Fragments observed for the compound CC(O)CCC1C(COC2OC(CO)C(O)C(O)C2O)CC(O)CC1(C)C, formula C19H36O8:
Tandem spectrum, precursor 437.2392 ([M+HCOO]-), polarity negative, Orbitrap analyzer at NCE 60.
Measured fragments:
44.998 100
59.014 5
71.014 4
85.029 2
101.024 2
